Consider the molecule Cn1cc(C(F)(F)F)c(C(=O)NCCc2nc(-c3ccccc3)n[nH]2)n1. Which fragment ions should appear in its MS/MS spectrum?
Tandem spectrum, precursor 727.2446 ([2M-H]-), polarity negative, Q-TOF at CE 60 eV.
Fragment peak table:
strong (>30%): 213.0780
medium (5-30%): 109.0209 129.0263
